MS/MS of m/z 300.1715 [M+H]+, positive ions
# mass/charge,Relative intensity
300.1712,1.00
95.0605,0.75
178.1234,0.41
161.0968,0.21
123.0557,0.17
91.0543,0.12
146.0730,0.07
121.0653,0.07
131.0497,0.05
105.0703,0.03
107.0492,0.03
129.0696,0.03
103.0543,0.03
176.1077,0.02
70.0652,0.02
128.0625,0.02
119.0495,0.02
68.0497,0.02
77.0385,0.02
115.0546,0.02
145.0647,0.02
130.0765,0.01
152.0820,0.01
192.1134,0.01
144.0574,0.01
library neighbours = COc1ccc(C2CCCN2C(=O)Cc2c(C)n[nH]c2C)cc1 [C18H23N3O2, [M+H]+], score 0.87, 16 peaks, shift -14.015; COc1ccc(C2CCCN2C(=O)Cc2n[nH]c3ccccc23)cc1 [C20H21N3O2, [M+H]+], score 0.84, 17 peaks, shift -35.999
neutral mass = 299.1634
candidate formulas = C11H27Cl2N5 (-0.4 ppm), C10H21N9S (+0.5 ppm), C14H22FN3O3 (-1.0 ppm), C9H23ClFN7O (+1.9 ppm), C17H21N3O2 (+2.8 ppm); 21 CHNOPSFCl formulas within 10 ppm
formula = C17H21N3O2
fragments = 178.1234 C11H16NO+; 161.0968 C11H13O+; 123.0557 C6H7N2O+; 95.0605 C5H7N2+; 91.0543 C7H7+
smiles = COc1ccccc1C1CCN(C(=O)Cc2cnn(C)c2)C1
instrument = Bruker timsTOF Pro 2
collision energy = stepped 20/40/60 eV
ccs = 174.8
